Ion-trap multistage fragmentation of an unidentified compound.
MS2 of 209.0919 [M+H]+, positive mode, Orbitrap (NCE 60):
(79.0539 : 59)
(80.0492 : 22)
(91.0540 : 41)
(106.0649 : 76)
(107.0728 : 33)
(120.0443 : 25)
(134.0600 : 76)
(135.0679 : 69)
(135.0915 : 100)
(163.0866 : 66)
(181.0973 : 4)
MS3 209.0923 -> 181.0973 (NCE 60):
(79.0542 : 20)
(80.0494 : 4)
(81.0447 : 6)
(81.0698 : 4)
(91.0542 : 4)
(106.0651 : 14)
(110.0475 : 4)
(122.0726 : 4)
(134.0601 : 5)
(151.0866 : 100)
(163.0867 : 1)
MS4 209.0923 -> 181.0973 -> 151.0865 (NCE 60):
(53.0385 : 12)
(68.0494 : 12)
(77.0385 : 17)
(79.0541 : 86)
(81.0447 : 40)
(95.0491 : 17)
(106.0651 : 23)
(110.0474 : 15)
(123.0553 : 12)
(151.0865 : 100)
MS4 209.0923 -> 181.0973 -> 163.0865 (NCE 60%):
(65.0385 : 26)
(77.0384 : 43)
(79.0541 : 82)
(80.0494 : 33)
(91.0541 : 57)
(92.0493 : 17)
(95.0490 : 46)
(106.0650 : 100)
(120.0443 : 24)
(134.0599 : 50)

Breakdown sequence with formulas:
C10H13N2O3+ -(CO)-> C9H13N2O2+ -(CH2O)-> C8H11N2O+
C10H13N2O3+ -(CO)-> C9H13N2O2+ -(H2O)-> C9H11N2O+
1. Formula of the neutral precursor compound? C10H12N2O3
2. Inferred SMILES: O=C(O)Cn1ncc2c(c1=O)CCCC2
